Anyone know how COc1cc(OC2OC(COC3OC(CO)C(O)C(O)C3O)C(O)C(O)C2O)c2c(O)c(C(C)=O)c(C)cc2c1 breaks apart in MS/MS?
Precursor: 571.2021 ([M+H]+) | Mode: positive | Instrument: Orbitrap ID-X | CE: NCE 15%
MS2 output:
tall (>30%): 247.0963 [C14H15O4+] 289.1069 [C16H17O5+] | medium (5-30%): 143.1065 145.0494 [C6H9O4+] 271.0965 [C16H15O4+] 313.1069 [C18H17O5+] 355.1168 [C20H19O6+] 373.1275 [C20H21O7+] 391.1381 [C20H23O8+] 409.1487 [C20H25O9+] | short (<5%): 85.0283 [C4H5O2+] 127.0387 [C6H7O3+] 163.0599 [C6H11O5+] 259.0961 [C15H15O4+] 325.1069 [C19H17O5+]
